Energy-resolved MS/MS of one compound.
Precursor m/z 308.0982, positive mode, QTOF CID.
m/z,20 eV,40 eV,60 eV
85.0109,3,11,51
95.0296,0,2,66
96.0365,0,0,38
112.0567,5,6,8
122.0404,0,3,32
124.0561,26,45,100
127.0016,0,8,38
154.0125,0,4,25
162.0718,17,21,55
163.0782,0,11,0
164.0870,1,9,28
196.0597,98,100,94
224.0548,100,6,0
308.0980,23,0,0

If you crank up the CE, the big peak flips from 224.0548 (C11H11FNOS+) to 124.0561 (C7H7FN+).
Anyone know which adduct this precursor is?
[M+H]+
Note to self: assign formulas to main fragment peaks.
224.0548 C11H11FNOS+; 196.0597 C10H11FNS+; 164.0870 C10H11FN+; 162.0718 C10H9FN+; 154.0125 C7H5FNS+; 124.0561 C7H7FN+; 122.0404 C7H5FN+; 96.0365 C6H5F+
Determine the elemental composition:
C13H14FN5OS
Give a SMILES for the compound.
Cn1nnnc1SC1CCCN(c2cccc(F)c2)C1=O
